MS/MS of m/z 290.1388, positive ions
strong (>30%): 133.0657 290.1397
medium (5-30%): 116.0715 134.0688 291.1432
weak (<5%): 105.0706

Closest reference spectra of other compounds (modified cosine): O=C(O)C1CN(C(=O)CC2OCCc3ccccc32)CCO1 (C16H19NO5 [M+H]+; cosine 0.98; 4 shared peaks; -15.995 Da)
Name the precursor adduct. [M+H]+
What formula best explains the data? C16H19NO4
Annotation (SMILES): O=C(O)C1CCCN1C(=O)CC1OCCc2ccccc21
Instrument: Bruker timsTOF Pro 2
Energy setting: 20 eV
Collision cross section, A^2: 162.2
